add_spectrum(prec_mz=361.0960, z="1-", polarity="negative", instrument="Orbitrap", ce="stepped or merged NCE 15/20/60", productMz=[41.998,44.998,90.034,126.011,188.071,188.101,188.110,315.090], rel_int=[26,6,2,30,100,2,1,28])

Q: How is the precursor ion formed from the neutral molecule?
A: [M+HCOO]-
Q: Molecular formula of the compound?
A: C17H17ClN2O2
Q: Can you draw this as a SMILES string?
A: O=C(NCC1(O)CCc2ccccc21)Nc1ccccc1Cl
